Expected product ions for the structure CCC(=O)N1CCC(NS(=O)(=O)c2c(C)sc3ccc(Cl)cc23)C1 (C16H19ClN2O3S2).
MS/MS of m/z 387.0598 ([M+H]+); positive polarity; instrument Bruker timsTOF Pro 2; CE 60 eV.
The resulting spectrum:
180.9883/100.0 | 196.9830/78.0 | 134.0196/46.0
146.0195/26.0 <C9H6S+> | 145.0113/20.4 <C9H5S+> | 168.9878/16.1 <C8H6ClS+>
142.9723/13.5 | 125.0160/13.1 <C7H6Cl+> | 133.0116/10.0 <C8H5S+>
167.9804/7.3 | 102.0474/7.0 | 137.0161/6.8
149.0164/4.2 | 154.9722/3.3
